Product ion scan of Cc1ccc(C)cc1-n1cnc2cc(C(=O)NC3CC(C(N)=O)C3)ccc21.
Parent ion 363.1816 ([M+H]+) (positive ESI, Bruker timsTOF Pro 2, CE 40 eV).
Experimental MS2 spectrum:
292.145:9[C18H18N3O+] 249.103:100[C16H13N2O+] 221.108:9[C15H13N2+] 206.085:4[C14H10N2+] 194.097:2
CCS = 199.0
